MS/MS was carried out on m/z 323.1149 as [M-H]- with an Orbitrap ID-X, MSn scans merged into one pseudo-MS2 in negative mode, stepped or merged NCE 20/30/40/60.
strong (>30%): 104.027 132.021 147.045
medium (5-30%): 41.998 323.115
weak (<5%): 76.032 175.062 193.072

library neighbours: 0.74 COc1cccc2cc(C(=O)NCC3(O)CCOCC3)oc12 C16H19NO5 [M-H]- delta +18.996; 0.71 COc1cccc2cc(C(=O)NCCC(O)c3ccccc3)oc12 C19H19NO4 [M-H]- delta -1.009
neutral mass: 324.1222
formula: C17H16N4O3
smiles: COc1cccc2cc(C(=O)NC3CN(c4cnccn4)C3)oc12
